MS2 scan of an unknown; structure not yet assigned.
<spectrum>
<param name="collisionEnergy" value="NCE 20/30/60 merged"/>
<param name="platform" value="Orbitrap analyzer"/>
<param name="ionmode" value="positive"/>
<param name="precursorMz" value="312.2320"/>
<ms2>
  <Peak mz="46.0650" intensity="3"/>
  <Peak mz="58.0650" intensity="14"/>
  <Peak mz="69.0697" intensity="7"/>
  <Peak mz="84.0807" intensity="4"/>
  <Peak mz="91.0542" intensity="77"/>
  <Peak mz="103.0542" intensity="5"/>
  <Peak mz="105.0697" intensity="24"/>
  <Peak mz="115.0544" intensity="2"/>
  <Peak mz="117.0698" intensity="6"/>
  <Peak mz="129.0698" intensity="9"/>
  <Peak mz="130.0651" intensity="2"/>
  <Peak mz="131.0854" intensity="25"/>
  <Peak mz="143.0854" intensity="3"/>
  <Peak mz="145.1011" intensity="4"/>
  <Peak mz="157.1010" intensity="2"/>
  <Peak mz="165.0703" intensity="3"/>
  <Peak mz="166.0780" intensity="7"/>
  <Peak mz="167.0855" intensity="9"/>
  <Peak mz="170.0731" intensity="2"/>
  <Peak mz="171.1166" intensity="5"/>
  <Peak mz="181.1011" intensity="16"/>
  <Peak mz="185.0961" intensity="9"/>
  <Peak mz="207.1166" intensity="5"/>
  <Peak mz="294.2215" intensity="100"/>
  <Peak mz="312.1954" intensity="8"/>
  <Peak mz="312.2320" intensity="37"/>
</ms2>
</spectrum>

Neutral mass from [M+H]+: 312.2320 - 1.0073 = 311.2247 Da.
Neutral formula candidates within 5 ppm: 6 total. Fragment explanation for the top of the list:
C21H29NO -0.6 ppm, 97%
C11H27F2N7O +0.7 ppm, 44%
C16H29F4N +3.6 ppm, 8%
C18H30FNO2 -4.3 ppm, 38%
C14H26FN7 +4.3 ppm, 51%
m/z 294.2215 is explained by C21H29NO as C21H28N+; no subformula of C14H26FN7 matches it.
The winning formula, C21H29NO, shows a -0.6 ppm deviation and RDBE 8.
Fragment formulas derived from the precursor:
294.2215 C21H28N+, loss of water (H2O)
185.0961 C13H13O+, loss of C8H17N
181.1011 C14H13+, loss of C7H17NO
131.0854 C10H11+, loss of C11H19NO
129.0698 C10H9+, loss of C11H21NO
105.0697 C8H9+, loss of C13H21NO
91.0542 C7H7+, loss of C14H23NO; benzyl/tropylium
69.0697 C5H9+, loss of C16H21NO
58.0650 C3H8N+, loss of C18H22O; dimethyliminium
Proposed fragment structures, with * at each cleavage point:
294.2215 *C(C)(CCCN(C)C)C(Cc1ccccc1)c1ccccc1
181.1011 *C(Cc1ccccc1)c1ccccc1
91.0542 *Cc1ccccc1
58.0650 *CN(C)C
The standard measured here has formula C21H29NO and structure CN(C)CCCC(C)(O)C(Cc1ccccc1)c1ccccc1.
